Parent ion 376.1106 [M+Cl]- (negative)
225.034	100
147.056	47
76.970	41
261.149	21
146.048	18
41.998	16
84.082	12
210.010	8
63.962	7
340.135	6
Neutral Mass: 341.1409
Formula: C15H23N3O4S
Smiles: CC1CN(C(=O)NCc2cccc(NS(C)(=O)=O)c2)CCCO1
Instrument: Orbitrap ID-X
Collision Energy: NCE 60%
